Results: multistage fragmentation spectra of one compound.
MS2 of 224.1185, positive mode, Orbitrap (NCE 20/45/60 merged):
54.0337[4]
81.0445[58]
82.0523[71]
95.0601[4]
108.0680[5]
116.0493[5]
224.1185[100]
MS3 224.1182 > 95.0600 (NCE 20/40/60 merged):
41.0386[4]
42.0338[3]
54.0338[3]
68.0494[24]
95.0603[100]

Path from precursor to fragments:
C14H14N3+ -(C9H7N)-> C5H7N2+
Q: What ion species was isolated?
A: [M+H]+
Q: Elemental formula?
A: C14H13N3
Q: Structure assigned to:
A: Fadrozole
Q: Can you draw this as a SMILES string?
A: N#Cc1ccc(C2CCCc3cncn32)cc1
